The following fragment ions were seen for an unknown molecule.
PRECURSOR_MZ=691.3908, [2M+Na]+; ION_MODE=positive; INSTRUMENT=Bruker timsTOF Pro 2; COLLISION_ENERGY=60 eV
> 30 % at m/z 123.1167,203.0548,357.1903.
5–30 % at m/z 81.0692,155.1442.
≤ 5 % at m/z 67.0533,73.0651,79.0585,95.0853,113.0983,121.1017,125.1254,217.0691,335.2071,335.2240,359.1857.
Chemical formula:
C17H26N4O3
Which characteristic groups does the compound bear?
methoxy, nitrile, pyrimidine
Candidate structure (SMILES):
CCC1(CC)C(Nc2c(C#N)c(=O)n(C)c(=O)n2C)C(C)C1OC
